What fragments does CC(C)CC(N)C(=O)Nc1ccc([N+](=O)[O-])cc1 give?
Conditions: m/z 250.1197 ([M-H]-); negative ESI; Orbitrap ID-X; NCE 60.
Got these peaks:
mz,intensity,formula
178.0068,7,
142.0297,5,C9H4NO-
137.0357,100,C6H5N2O2-
107.0377,12,C6H5NO-
45.9932,32,NO2-
41.9982,7,CNO-
